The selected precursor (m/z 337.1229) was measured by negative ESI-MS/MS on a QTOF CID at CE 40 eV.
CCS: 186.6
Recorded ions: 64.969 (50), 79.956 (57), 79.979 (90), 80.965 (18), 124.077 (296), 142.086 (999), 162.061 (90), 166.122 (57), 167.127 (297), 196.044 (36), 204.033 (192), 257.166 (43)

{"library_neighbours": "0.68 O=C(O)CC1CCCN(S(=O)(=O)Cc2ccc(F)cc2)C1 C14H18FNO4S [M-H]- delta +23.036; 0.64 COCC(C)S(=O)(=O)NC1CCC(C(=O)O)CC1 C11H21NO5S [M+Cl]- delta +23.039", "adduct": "[M-H]-", "formula": "C16H22N2O4S", "precursor_ion": "C16H21N2O4S-", "fragments": "204.033 C7H10NO4S-; 196.044 C9H10NO2S-; 162.061 C6H12NO2S-; 142.086 C7H12NO2-; 124.077 C7H10NO-; 79.979 H2NO2S-; 79.956 O3S-; 64.969 HO2S-", "groups": "carboxylic acid; sulfonamide; benzene ring; pyrrolidine", "smiles": "O=C(O)CCC1CCN(S(=O)(=O)N2CCc3ccccc3C2)C1", "name": "3-[1-(1,2,3,4-tetrahydroisoquinoline-2-sulfonyl)pyrrolidin-3-yl]propanoic acid"}
